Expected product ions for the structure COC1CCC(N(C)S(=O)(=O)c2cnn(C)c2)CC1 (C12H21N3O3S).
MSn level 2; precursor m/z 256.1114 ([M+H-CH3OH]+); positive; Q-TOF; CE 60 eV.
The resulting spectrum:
ABUNDANT, above 30% of base peak: 77.039 [C6H5+]; 79.055 [C6H7+]; 81.045 [C4H5N2+]; 81.070 [C6H9+]; 82.065 [C5H8N+]; 97.040; 145.007 [C4H5N2O2S+] | LESS ABUNDANT, 5-30%: 109.051
Ion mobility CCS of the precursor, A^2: 175.6
